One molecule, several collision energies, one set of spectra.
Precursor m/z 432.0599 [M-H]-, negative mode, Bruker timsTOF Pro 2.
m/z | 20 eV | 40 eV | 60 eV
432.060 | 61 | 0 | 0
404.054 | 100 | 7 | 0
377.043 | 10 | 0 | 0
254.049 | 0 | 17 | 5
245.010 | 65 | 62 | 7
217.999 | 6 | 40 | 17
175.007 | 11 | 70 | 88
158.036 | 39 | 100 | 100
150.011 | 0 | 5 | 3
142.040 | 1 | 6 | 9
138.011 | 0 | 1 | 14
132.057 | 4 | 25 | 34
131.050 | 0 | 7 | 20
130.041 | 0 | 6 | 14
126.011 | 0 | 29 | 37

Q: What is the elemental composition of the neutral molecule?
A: C18H11ClF3N7O
Q: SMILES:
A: c1cc(NC(=O)c2cnn(-c3ccc(Cl)cc3)c2C(F)(F)F)ccc1-n1cnnn1
